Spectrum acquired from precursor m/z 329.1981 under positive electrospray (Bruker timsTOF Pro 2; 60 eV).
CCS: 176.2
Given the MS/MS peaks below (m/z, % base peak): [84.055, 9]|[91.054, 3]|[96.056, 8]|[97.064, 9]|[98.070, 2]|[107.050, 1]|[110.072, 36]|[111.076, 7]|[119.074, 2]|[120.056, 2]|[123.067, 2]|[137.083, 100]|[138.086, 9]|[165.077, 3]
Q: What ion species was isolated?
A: [M+H]+
Q: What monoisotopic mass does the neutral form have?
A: 328.1899
Q: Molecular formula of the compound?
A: C18H24N4O2
Q: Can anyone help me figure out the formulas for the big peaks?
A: 137.083 C6H9N4+; 110.072 C5H8N3+; 96.056 C4H6N3+; 91.054 C7H7+; 84.055 C3H6N3+
Q: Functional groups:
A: amide, benzene ring
Q: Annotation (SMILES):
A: Cc1nnc2n1CCN(C(=O)COc1ccccc1C(C)(C)C)C2
